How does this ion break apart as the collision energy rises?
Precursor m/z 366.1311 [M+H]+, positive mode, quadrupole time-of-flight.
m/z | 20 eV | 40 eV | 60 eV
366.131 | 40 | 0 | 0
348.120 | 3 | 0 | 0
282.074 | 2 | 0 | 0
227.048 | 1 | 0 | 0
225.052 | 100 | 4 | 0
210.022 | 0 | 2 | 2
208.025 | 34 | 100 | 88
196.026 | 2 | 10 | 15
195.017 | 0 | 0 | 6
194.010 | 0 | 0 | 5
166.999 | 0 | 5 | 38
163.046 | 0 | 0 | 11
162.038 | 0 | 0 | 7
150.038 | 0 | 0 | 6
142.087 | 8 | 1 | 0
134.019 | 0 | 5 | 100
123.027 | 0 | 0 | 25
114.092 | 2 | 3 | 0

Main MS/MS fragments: 225.052 C10H13N2S2+, 208.025 C10H10NS2+, 196.026 C9H10NS2+
Formula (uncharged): C17H23N3O2S2
Putative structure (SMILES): c1(CCNC(=O)CNC(=O)C(C)(C)C)ccc(-c2csc(C)n2)s1
